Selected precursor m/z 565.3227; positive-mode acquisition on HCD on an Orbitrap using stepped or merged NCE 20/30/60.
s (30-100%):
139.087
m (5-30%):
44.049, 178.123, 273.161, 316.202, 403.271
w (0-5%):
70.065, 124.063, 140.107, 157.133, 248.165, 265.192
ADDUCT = [M+H]+
NEUTRAL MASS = 564.3159
FORMULA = C28H44N4O8
FRAGMENTS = 403.271 C22H35N4O3+; 316.202 C18H26N3O2+; 178.123 C11H16NO+; 139.087 C7H11N2O+; 44.049 C2H6N+
NEUTRAL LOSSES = C6H10O5 (an anhydrohexose) to 403.271
SMILES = Cc1cc(OCCCNCC(C)(C)C(N)=O)ccc1Cc1c(OC2OC(CO)C(O)C(O)C2O)n[nH]c1C(C)C
NAME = Mizagliflozin
